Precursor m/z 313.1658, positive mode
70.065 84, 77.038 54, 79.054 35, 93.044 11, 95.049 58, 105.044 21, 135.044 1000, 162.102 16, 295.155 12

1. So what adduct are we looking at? [M+H]+
2. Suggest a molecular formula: C17H20N4O2
3. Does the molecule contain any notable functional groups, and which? amide; methoxy; benzene ring; pyrrolidine; pyrimidine
4. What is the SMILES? COc1ccccc1C(=O)NCc1nccc(N2CCCC2)n1
5. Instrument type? Orbitrap ID-X
6. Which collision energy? 60% (normalized)
